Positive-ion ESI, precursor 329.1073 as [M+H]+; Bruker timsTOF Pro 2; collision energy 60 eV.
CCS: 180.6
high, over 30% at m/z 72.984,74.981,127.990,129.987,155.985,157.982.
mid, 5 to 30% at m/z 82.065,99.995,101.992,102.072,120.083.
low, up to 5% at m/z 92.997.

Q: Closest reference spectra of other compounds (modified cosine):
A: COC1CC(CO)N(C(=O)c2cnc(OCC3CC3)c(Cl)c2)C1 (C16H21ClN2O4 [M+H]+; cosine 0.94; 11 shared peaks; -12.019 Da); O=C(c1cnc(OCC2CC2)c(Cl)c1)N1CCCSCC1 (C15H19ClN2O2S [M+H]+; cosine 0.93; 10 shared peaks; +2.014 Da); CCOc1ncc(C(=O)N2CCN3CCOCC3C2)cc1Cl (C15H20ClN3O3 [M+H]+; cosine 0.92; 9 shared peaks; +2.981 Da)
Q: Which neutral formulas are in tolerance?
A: C15H18ClFN2O3 (+3.1 ppm), C13H20N4O2S2 (-8.4 ppm), C10H21ClN4O4S (+8.6 ppm), C13H12N8O3 (-9.8 ppm); 72 CHNOPSFCl formulas within 10 ppm
Q: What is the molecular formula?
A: C15H18ClFN2O3
Q: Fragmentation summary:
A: 155.985 C6H3ClNO2+, 127.990 C5H3ClNO+, 99.995 C4H3ClN+
Q: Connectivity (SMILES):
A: O=C(c1cnc(OCC2CC2)c(Cl)c1)N1CC(F)CC1CO
